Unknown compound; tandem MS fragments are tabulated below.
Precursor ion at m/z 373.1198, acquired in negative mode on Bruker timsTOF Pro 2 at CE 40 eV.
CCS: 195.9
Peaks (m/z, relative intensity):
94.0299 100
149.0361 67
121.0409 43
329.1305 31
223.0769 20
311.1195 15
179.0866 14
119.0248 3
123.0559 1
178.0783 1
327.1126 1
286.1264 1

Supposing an [M-H]- ion, M works out to 373.1198 + 1.0073 = 374.1271 Da.
10 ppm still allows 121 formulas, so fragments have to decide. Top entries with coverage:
C13H20FN6O4P +0.8 ppm, 99%
C22H18N2O4 +1.1 ppm, 97%
C14H22N4O6S +2.9 ppm, 98%
Result: C22H18N2O4 (+1.1 ppm, RDBE 15). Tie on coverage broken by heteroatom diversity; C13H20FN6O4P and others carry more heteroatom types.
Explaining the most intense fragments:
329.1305 C21H17N2O2-, loss of carbon dioxide (CO2)
311.1195 C21H15N2O-, loss of CH2O3
223.0769 C15H11O2-, loss of C7H6N2O2
179.0866 C14H11-, loss of C8H6N2O4
149.0361 C7H5N2O2-, loss of C15H12O2
121.0409 C6H5N2O-, loss of C16H12O3
94.0299 C5H4NO-, loss of C17H13NO3
Fragment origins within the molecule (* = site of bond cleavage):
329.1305 *c1ccc(C(=O)NCc2cccc(=O)[nH]2)cc1CC(*)c1ccccc1
223.0769 *c1ccc2c(c1)CC(c1ccccc1)OC2=O
149.0361 *C(=O)NCc1cccc(=O)[nH]1
121.0409 *NCc1cccc(=O)[nH]1
Identified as O=C(NCc1cccc(=O)[nH]1)c1ccc2c(c1)CC(c1ccccc1)OC2=O (molecular formula C22H18N2O4).
